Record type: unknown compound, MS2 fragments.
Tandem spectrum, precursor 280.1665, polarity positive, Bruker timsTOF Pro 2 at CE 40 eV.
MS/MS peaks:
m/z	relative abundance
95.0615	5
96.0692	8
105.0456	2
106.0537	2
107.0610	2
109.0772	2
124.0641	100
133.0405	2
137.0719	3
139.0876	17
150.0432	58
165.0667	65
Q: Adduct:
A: [M+H]+
Q: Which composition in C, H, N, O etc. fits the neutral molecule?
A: C14H21N3O3
Q: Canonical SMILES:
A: N(C(=O)Nc1cc(C)cnc1OC)C1(C)CCOCC1
